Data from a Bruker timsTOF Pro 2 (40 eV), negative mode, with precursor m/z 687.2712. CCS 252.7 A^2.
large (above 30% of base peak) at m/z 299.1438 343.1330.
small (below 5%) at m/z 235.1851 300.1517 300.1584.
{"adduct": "[2M-H]-", "formula": "C15H24N2O5S", "fragments": "343.1330 C15H23N2O5S-"}
